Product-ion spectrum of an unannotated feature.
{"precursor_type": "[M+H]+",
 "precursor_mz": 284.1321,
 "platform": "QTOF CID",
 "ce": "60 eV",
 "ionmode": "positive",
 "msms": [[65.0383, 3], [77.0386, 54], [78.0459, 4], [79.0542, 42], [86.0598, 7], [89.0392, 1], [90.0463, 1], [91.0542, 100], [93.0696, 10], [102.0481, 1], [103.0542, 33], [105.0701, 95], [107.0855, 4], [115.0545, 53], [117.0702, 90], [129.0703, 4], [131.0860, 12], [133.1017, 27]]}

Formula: C14H21NO3S
Smiles: Cc1cc(S(=O)(=O)N2CCOCC2)c(C)c(C)c1C
Name: 4-(2,3,4,5-tetramethylbenzenesulfonyl)morpholine
